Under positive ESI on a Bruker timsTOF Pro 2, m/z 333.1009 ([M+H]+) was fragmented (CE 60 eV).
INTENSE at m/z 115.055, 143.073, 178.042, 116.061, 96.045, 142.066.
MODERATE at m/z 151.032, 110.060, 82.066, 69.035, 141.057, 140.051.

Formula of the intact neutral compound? C17H17ClN2O3. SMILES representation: Cc1cc(Cl)ccc1C=Cc1nc(C)c(CCC(=O)O)c(=O)[nH]1.
